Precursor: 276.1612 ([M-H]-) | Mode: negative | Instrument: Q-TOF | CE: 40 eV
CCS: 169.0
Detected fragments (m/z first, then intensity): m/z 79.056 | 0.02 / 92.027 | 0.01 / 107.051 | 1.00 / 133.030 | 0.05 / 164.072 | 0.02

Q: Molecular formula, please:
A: C16H23NO3
Q: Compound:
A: N-(2-cyclopentyl-2-hydroxypropyl)-2-(3-hydroxyphenyl)acetamide
Q: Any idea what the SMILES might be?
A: CC(O)(CNC(=O)Cc1cccc(O)c1)C1CCCC1
